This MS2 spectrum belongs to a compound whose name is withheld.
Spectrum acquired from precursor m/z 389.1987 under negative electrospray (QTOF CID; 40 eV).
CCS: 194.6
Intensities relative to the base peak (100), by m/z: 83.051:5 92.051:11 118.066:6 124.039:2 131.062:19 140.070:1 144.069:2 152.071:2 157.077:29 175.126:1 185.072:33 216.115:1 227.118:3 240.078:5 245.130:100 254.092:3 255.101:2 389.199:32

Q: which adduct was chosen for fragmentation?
[M-H]-
Monoisotopic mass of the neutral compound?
390.2056
Assign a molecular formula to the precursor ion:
C23H25N4O2-
Which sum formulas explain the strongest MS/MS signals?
245.130 C14H17N2O2-; 185.072 C11H9N2O-; 157.077 C10H9N2-; 131.062 C8H7N2-; 92.051 C6H6N-
m/z 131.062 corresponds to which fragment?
C8H7N2-
Lost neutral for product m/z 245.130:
C9H8N2
What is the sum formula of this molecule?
C23H26N4O2
What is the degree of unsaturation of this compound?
13
Which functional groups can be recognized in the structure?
amide; lactam; benzene ring; imidazole
Predicted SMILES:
Cc1cccc2[nH]c(CCC(=O)N(C)C3CCCN(c4ccccc4)C3=O)nc12
Assigned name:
N-methyl-3-(4-methyl-1H-1,3-benzodiazol-2-yl)-N-(2-oxo-1-phenylpiperidin-3-yl)propanamide
